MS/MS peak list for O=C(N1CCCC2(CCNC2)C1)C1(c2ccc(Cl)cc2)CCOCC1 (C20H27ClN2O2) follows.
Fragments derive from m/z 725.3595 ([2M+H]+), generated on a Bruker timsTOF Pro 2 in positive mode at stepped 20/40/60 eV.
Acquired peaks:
large: 363.184. medium: 195.057.
